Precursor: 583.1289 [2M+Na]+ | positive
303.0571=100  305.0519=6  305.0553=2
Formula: C13H16N2OS2
Instrument: Bruker timsTOF Pro 2
Collision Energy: stepped 20/40 eV
